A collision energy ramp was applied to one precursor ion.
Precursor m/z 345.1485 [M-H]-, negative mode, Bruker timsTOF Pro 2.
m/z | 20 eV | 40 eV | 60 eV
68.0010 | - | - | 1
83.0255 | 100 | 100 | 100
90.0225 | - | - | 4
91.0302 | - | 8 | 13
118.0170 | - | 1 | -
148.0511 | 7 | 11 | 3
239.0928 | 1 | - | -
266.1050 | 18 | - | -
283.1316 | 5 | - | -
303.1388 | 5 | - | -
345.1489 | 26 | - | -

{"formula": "C16H19FN6O2", "smiles": "c1(C)nc(CN2CC(F)CC2CN(C)C(=O)c2cc(C#N)c[nH]2)no1"}
